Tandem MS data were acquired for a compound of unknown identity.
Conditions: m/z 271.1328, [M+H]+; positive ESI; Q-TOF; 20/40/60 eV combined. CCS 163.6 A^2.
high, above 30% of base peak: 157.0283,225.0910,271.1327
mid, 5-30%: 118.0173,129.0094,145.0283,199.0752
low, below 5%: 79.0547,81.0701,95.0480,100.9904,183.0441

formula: C12H19ClN4O
smiles: CCOC1CC(CCNc2ncnc(N)c2Cl)C1
